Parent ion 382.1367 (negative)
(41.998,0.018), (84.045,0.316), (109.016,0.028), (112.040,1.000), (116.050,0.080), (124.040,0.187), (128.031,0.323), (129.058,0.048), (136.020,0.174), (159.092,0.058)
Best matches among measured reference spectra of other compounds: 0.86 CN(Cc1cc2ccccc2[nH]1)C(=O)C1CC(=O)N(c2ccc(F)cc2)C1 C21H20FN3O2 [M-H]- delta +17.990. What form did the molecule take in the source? [M-H]-. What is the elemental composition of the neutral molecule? C21H19F2N3O2. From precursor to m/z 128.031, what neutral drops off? C15H14N2O2. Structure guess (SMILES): CN(Cc1cc2ccccc2[nH]1)C(=O)C1CC(=O)N(c2c(F)cccc2F)C1. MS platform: Orbitrap ID-X. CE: 60% (normalized).
